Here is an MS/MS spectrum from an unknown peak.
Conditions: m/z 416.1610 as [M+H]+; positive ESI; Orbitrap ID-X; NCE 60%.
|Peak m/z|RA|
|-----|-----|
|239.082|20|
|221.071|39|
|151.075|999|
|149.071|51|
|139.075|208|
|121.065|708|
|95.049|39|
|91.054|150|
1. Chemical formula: C24H21N3O4
2. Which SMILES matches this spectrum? c1ccc2c(c1)c(=O)c(C(=O)NCc1ccc(OC)cc1OC)nn2-c1ccccc1
